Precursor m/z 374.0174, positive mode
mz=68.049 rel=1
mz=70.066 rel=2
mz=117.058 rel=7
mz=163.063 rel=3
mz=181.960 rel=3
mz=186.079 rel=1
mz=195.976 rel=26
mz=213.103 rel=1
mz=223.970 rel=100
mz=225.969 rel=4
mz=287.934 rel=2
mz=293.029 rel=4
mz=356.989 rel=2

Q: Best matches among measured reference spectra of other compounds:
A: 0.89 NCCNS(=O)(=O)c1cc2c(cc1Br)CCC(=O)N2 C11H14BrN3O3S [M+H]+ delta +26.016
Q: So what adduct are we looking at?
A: [M+H]+
Q: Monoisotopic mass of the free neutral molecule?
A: 373.0096
Q: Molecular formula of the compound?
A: C13H16BrN3O3S
Q: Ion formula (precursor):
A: C13H17BrN3O3S+
Q: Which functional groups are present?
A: lactam; primary amine; sulfonamide; benzene ring; pyrrolidine; aryl bromide
Q: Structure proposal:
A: NC1CCN(S(=O)(=O)c2cc3c(cc2Br)CCC(=O)N3)C1
Q: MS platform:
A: Bruker timsTOF Pro 2
Q: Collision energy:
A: 40 eV
Q: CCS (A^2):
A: 182.0
